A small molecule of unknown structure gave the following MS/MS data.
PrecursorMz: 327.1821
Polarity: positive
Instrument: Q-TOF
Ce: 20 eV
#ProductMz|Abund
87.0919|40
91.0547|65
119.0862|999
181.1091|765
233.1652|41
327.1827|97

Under [M+H]+, neutral M equals 327.1821 - 1.0073 = 326.1748 Da.
Of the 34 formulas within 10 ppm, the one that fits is C18H22N4O2 (+1.7 ppm, RDBE 10).
Peak-by-peak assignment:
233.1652 C14H21N2O+, loss of C4H2N2O
181.1091 C8H13N4O+, loss of C10H10O
119.0862 C9H11+, loss of C9H12N4O2
87.0919 C4H11N2+, loss of C14H12N2O2
The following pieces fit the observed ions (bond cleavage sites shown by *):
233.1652 *N1CCN(C(=O)C(C)(C)c2ccccc2)CC1
181.1091 *N1CCN(C(=O)c2cn[nH]c2)CC1
119.0862 *C(C)(C)c1ccccc1
87.0919 *N1CCN(*)CC1
The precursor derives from 2-methyl-2-phenyl-1-[4-(1H-pyrazole-4-carbonyl)piperazin-1-yl]propan-1-one (C18H22N4O2), SMILES CC(C)(C(=O)N1CCN(C(=O)c2cn[nH]c2)CC1)c1ccccc1.
